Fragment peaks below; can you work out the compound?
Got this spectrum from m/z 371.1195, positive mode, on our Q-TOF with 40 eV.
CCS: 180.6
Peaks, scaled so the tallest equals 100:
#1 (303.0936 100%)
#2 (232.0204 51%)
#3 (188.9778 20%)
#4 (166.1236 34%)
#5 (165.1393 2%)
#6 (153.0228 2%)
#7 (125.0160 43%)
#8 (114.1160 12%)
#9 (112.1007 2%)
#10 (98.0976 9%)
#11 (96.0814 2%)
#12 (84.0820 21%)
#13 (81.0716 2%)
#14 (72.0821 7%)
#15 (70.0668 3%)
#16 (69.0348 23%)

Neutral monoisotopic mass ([M+H]+): 371.1195 - 1.0073 = 370.1122 Da
Of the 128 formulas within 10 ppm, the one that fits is C17H23ClN2O3S (+1.2 ppm, RDBE 7).
Working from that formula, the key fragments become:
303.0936 C13H20ClN2O2S+, loss of C4H4O
232.0204 C9H11ClNO2S+, loss of C8H13NO
188.9778 C7H6ClO2S+, loss of C10H18N2O
166.1236 C10H16NO+, loss of C7H8ClNO2S
125.0160 C7H6Cl+, loss of C10H18N2O3S; chlorobenzyl
114.1160 C6H14N2+, loss of C11H10ClO3S
98.0976 C6H12N+, loss of C11H12ClNO3S
84.0820 C5H10N+, loss of C12H14ClNO3S
69.0348 C4H5O+, loss of C13H19ClN2O2S
Assign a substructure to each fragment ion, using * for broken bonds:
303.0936 *N1CCN(S(=O)(=O)c2cccc(Cl)c2C)C(C)(C)C1
232.0204 *CCN(*)S(=O)(=O)c1cccc(Cl)c1C
188.9778 *S(=O)(=O)c1cccc(Cl)c1C
166.1236 *CCN(CC(*)(C)C)C(=O)C1CC1
Here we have 1-(3-chloro-2-methylbenzenesulfonyl)-4-cyclopropanecarbonyl-2,2-dimethylpiperazine, C17H23ClN2O3S, whose SMILES is Cc1c(Cl)cccc1S(=O)(=O)N1CCN(C(=O)C2CC2)CC1(C)C.
